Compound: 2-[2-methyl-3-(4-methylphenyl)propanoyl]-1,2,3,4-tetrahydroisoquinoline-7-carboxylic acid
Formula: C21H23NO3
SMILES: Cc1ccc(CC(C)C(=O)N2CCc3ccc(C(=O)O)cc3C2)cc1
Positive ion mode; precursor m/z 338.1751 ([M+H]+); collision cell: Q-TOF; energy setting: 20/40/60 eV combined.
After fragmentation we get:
105.070 100
338.176 68
178.087 26
133.101 26
160.076 9
79.055 6
176.071 6
77.039 6
103.055 5
117.069 4
142.066 3
115.055 3
218.081 3
162.055 3
Collision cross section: 180.4
